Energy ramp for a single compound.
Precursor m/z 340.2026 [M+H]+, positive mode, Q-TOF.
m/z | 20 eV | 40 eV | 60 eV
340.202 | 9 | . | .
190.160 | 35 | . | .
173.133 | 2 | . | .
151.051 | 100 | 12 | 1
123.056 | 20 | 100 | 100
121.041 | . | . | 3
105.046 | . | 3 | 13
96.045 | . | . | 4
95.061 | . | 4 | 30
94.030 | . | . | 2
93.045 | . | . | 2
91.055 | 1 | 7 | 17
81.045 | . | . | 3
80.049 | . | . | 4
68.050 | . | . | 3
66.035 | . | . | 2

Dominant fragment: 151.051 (C7H7N2O2+) at low energy, 123.056 (C6H7N2O+) at high energy.
Question: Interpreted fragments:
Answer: 190.160 C13H20N+, 151.051 C7H7N2O2+, 123.056 C6H7N2O+, 105.046 C6H5N2+, 95.061 C5H7N2+, 91.055 C7H7+
Question: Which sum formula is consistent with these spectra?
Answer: C20H25N3O2
Question: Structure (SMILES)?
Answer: Cc1ccc(=O)n(CC(=O)NCC2(Cc3ccccc3)CCCC2)n1
